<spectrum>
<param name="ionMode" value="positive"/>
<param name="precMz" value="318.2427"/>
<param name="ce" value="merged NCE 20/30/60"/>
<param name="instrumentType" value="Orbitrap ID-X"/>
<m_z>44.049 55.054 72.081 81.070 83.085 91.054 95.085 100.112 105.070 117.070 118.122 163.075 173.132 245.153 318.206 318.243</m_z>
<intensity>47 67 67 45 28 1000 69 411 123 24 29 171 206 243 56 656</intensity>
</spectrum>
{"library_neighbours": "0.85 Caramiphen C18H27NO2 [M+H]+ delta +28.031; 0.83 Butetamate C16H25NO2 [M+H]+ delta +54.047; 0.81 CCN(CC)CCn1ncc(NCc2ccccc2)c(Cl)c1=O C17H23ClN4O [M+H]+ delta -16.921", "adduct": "[M+H]+", "formula": "C20H31NO2", "class": "Benzenoids / Benzene and substituted derivatives", "name": "drofenine", "smiles": "CCN(CC)CCOC(=O)C(c1ccccc1)C1CCCCC1"}
